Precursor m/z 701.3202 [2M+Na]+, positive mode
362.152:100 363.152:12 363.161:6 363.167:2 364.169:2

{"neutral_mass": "339.1646", "formula": "C18H23F2NO3", "precursor_ion": "C36H46F4N2NaO6+", "instrument": "Bruker timsTOF Pro 2", "collision_energy": "20/40/60 eV combined", "ccs": "257.1"}
